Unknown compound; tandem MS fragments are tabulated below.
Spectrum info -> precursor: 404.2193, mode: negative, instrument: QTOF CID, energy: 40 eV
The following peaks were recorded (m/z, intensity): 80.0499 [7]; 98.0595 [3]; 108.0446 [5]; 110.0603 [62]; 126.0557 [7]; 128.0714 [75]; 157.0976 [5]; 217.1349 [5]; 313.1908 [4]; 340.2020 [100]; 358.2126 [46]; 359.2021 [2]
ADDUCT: [M+HCOO]-
FRAGMENTS: 340.2020 C20H26N3O2-, 128.0714 C6H10NO2-, 110.0603 C6H8NO-
FORMULA: C20H29N3O3
SMILES: NC(=O)C1(CNC(=O)C2CCCN(Cc3ccccc3)C2)CCOCC1
